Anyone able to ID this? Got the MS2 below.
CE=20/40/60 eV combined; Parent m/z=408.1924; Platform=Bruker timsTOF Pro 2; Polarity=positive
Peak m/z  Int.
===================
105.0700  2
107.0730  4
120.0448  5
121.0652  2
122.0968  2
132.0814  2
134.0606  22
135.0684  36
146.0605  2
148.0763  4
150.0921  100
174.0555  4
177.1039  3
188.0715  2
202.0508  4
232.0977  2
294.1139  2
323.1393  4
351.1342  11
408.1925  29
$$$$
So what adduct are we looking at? [M+H]+. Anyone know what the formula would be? C23H25N3O4. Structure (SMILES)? c1(OC)ccc(C)cc1N1CC(C(=O)Nc2cccc(C(=O)NC3CC3)c2)CC1=O.
